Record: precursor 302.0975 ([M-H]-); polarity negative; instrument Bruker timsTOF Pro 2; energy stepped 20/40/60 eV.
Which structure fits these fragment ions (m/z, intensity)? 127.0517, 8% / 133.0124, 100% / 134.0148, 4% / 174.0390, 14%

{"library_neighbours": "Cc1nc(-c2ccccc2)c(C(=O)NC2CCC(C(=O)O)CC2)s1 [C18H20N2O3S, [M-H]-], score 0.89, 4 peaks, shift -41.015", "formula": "C15H17N3O2S", "groups": "amide; benzene ring; thiazole", "smiles": "CC(=O)NCCNC(=O)c1sc(C)nc1-c1ccccc1"}
